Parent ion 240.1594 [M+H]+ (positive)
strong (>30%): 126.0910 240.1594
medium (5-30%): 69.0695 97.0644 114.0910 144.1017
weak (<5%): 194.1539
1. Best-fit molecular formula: C13H21NO3
2. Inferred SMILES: O=C(O)C1CCC(NC(=O)C2CCCC2)CC1
3. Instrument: Orbitrap ID-X
4. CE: NCE 20%
